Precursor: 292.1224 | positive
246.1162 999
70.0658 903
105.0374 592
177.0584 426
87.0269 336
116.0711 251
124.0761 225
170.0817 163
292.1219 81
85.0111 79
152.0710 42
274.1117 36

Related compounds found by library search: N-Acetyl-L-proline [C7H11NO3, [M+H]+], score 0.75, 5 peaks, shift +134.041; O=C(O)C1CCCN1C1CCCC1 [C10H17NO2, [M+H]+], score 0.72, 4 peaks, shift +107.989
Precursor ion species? [M+H]+
Proposed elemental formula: C12H21NO5S
Any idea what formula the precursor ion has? C12H22NO5S+
Interpreted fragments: 246.1162 C11H20NO3S+; 177.0584 C7H13O3S+; 105.0374 C4H9OS+; 87.0269 C4H7S+; 70.0658 C4H8N+
Any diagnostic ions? 70.0658 = pyrrolinium (proline/pyrrolidine immonium)
Translate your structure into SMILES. CC(C)CS(=O)(=O)CCC(=O)N1CCCC1C(=O)O
Instrument: Bruker timsTOF Pro 2
Collision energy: stepped 20/40/60 eV
